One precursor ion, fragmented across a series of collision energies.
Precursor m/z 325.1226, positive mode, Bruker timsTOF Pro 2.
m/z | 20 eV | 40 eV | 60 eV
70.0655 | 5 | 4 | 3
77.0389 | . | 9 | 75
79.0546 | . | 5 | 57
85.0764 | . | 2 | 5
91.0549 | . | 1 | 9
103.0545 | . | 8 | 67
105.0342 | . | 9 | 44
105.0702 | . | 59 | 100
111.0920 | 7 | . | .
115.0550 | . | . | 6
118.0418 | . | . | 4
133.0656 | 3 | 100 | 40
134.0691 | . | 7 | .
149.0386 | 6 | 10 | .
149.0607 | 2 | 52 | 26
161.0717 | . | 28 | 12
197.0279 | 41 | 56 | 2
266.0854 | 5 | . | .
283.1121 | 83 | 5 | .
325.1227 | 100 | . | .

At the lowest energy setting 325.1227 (C15H21N2O4S+) is the base peak; at the highest, 105.0702 (C8H9+) is.
Question: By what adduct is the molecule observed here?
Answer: [M+H]+
Question: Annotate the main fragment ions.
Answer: 283.1121 C13H19N2O3S+; 197.0279 C9H9O3S+; 133.0656 C9H9O+; 105.0702 C8H9+; 105.0342 C7H5O+; 103.0545 C8H7+; 79.0546 C6H7+; 77.0389 C6H5+
Question: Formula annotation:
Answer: C15H20N2O4S
Question: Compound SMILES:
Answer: CC(=O)NC1CCN(S(=O)(=O)c2ccc3c(c2)CCCO3)C1
Question: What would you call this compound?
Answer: N-[1-(3,4-dihydro-2H-1-benzopyran-6-sulfonyl)pyrrolidin-3-yl]acetamide
